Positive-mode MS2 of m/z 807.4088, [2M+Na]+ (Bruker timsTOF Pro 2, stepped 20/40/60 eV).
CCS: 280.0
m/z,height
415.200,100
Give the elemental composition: C24H28N2O3
Annotate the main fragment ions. 415.200 C24H28N2NaO3+
